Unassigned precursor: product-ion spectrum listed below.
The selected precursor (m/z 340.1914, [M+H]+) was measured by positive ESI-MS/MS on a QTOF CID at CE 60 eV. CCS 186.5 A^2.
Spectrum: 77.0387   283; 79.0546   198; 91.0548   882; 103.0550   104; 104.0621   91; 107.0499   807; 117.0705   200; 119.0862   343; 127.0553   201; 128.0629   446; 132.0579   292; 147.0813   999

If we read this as [M+H]+, the neutral should be 340.1914 - 1.0073 = 339.1841 Da.
formula_candidates=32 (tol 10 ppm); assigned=C21H25NO3; error=+2.0 ppm; rdbe=10
Assigned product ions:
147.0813 C10H11O+, loss of C11H15NO2
132.0579 C9H8O+, loss of C12H18NO2
128.0629 C10H8+, loss of C11H18NO3
119.0862 C9H11+, loss of C12H15NO3
107.0499 C7H7O+, loss of C14H19NO2; hydroxybenzyl
91.0548 C7H7+, loss of C14H19NO3; benzyl/tropylium
77.0387 C6H5+, loss of C15H21NO3; phenyl
Record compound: N-[2-(2,3-dihydro-1-benzofuran-5-yl)ethyl]-2-(3-propoxyphenyl)acetamide [C21H25NO3] CCCOc1cccc(CC(=O)NCCc2ccc3c(c2)CCO3)c1
